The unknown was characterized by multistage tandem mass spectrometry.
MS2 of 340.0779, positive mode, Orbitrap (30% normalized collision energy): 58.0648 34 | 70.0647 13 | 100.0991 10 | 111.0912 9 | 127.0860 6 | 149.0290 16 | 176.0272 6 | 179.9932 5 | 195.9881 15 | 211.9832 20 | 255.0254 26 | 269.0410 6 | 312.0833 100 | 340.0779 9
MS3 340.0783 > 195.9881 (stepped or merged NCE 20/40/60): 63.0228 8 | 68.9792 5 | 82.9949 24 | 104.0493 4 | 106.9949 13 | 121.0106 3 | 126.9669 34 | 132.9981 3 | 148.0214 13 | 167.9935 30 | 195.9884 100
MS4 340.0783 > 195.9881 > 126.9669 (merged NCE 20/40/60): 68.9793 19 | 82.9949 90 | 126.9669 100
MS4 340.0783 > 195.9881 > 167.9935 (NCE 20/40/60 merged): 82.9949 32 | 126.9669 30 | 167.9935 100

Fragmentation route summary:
C14H18N3O3S2+ -(C6H12N2O2)-> C8H6NOS2+ -(CO)-> C7H6NS2+
Adduct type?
[M+H]+
Molecular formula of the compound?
C14H17N3O3S2
What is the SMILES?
CCC1C(=O)NCCN1S(=O)(=O)c1ccc2nc(C)sc2c1
